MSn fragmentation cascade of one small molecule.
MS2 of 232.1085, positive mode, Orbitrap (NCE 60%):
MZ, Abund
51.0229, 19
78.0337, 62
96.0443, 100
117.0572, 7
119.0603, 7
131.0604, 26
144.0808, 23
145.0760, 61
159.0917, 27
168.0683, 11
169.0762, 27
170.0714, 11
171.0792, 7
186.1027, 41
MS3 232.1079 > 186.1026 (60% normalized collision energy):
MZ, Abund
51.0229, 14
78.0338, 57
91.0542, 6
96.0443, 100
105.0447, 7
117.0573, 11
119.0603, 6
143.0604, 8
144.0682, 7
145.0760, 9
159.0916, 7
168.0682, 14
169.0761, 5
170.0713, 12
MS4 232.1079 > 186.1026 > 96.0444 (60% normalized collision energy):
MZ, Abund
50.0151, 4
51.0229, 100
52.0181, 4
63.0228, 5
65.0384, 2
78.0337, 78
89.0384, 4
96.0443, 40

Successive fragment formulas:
C12H14N3O2+ -(CH2O2)-> C11H12N3+
adduct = [M+H]+
formula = C12H13N3O2
smiles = Cc1nn(-c2ccccn2)c(C)c1CC(=O)O
